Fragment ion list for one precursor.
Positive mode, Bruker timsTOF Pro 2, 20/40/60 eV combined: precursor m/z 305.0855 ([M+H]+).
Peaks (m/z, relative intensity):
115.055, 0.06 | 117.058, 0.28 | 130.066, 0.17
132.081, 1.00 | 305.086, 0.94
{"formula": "C16H14ClFN2O", "smiles": "C(=O)(NC1CCc2ncccc2C1)c1cc(F)ccc1Cl", "name": "2-chloro-5-fluoro-N-(5,6,7,8-tetrahydroquinolin-6-yl)benzamide"}
